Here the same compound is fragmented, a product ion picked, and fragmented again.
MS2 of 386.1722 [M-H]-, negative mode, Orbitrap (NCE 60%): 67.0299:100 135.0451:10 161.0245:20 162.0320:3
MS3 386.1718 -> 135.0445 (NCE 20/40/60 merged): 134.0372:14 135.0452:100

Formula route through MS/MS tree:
C20H24N3O5- -(C12H17N3O3)-> C8H7O2-
1. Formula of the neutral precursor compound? C20H25N3O5
2. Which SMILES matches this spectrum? COc1cccc(CCC(=O)N2CCC(n3cc(C(=O)O)cn3)CC2)c1OC
